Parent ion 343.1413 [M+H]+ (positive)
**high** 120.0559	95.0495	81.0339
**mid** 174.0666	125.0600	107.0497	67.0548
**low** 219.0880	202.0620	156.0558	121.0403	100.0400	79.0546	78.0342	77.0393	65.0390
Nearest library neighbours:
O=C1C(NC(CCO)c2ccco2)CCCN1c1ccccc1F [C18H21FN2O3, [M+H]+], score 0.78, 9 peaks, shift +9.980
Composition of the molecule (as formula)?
C17H18N4O4
Which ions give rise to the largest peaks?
174.0666 C9H8N3O+; 125.0600 C7H9O2+; 120.0559 C6H6N3+; 95.0495 C6H7O+; 81.0339 C5H5O+
Compute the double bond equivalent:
11
Putative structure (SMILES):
C(CC(=O)NC(CCO)c1ccco1)c1nc(-c2ccccn2)no1
MS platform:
Bruker timsTOF Pro 2
Energy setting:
40 eV
CCS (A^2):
177.2
